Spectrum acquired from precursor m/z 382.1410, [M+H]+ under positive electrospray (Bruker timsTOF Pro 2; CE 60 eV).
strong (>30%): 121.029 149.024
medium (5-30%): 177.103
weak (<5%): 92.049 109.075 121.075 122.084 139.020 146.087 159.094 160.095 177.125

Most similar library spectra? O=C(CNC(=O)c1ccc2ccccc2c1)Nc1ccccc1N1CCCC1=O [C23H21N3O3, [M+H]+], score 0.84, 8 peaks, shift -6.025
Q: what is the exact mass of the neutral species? 381.1325
Empirical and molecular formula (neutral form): C20H19N3O5
SMILES: O=C(CNC(=O)c1ccc2c(c1)OCO2)Nc1cccc(N2CCCC2=O)c1
